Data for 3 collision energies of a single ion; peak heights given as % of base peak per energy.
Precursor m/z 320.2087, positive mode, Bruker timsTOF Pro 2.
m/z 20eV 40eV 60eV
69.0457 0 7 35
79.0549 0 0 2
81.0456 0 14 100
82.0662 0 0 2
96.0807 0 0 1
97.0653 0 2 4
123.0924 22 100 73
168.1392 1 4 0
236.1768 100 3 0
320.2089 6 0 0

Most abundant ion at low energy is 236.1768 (C13H22N3O+); at high energy it is 81.0456 (C4H5N2+).
1. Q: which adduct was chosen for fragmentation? [M+H]+
2. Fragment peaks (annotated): 236.1768 C13H22N3O+, 123.0924 C7H11N2+, 81.0456 C4H5N2+, 69.0457 C3H5N2+
3. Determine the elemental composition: C16H25N5O2
4. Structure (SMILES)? Cc1noc(C(NC(C)CCn2cccn2)C2CCOCC2)n1
